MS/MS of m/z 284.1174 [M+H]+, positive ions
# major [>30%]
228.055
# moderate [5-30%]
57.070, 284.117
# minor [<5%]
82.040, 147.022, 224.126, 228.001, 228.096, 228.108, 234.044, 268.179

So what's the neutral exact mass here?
283.1103
Molecular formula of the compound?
C11H17N5O2S
Molecular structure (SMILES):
c1nn(C(C)(C)C)cc1NS(=O)(=O)c1ccnn1C
Which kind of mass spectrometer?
Orbitrap ID-X
CE:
15% (normalized)
